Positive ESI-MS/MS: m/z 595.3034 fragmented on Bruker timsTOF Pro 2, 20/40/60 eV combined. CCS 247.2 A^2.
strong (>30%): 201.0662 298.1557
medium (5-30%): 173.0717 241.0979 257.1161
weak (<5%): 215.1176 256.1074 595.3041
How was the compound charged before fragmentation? [2M+H]+
Which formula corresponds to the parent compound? C17H19N3O2
Peak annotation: 298.1557 C17H20N3O2+, 241.0979 C14H13N2O2+, 201.0662 C11H9N2O2+, 173.0717 C10H9N2O+
Name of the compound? 3-(5-methyl-2-oxo-2,3-dihydro-1H-imidazol-1-yl)-N,N-bis(prop-2-en-1-yl)benzamide
Propose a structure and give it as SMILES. C=CCN(CC=C)C(=O)c1cccc(-n2c(C)c[nH]c2=O)c1
